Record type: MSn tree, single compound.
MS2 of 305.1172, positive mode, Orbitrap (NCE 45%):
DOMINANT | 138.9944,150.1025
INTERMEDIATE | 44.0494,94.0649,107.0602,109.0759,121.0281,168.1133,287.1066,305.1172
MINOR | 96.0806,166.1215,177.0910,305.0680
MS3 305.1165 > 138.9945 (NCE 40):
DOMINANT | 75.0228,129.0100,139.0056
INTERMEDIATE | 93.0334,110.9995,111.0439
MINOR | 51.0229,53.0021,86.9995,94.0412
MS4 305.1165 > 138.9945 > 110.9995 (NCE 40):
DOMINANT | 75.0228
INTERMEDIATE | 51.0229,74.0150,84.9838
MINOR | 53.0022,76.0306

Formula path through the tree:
C15H18ClN4O+ -(C8H14N4)-> C7H4ClO+ -(CO)-> C6H4Cl+
{"adduct": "[M+H]+", "formula": "C15H17ClN4O", "smiles": "Cc1cc(N(C)C)nc(CNC(=O)c2cccc(Cl)c2)n1"}
